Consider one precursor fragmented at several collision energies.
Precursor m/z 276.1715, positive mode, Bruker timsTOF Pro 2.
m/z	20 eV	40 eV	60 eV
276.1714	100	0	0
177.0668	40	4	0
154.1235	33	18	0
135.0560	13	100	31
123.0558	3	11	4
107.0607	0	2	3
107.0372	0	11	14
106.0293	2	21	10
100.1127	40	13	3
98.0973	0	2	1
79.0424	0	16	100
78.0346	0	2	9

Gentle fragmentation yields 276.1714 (C15H22N3O2+) as the main ion, while stronger fragmentation makes 79.0424 (C5H5N+) the main ion.
- Which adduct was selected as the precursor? [M+H]+
- What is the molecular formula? C15H21N3O2
- Translate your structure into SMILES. C1N(C(=O)CCNC(=O)c2ccncc2)CCC1(C)C
